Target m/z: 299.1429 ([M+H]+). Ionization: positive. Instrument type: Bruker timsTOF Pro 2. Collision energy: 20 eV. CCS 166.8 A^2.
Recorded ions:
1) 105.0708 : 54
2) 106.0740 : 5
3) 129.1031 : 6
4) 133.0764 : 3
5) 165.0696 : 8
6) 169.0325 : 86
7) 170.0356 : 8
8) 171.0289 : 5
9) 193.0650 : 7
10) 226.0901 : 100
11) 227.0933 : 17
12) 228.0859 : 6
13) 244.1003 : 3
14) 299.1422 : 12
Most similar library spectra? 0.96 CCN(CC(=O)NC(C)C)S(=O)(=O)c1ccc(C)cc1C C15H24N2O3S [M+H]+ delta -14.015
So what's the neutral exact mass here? 298.1351
Formula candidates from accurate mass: C22H18O (-0.5 ppm), C14H22N2O3S (+1.7 ppm), C10H21F2N4O2P (-4.7 ppm), C16H20F2O3 (-8.1 ppm); 32 CHNOPSFCl formulas within 10 ppm
What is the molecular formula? C14H22N2O3S
Loss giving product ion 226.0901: C3H7NO
What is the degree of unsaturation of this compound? 5
Q: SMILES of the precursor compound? CCNC(=O)CN(CC)S(=O)(=O)c1ccc(C)cc1C
